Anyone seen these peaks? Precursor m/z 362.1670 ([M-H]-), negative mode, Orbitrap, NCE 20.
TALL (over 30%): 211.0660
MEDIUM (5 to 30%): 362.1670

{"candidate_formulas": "C16H30ClN3O2S (-1.2 ppm), C13H25N5O7 (-3.1 ppm), C17H25N5O2S (+3.8 ppm), C16H27ClFN3O3 (+4.9 ppm); 26 CHNOPSFCl formulas within 5 ppm", "formula": "C17H25N5O2S", "fragments": "211.0660 C8H11N4OS-", "smiles": "O=C(Nc1nncs1)C1CCN(C(=O)NCC2CC3CCC2C3)CC1"}
